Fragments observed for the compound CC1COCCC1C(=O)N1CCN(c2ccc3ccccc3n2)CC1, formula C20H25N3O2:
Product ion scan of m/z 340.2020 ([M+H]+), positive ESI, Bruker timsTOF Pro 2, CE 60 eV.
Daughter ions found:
69.070, int 101 C5H9+; 70.066, int 37 C4H8N+; 77.038, int 27 C6H5+; 79.054, int 121 C6H7+; 81.070, int 148 C6H9+; 99.081, int 99 C6H11O+; 101.039, int 32; 128.050, int 717 C9H6N+; 144.082, int 119; 145.077, int 149 C9H9N2+
157.076, int 90 C10H9N2+; 169.077, int 91 C11H9N2+; 171.092, int 999 C11H11N2+; 184.089, int 35 C11H10N3+; 197.109, int 115 C13H13N2+
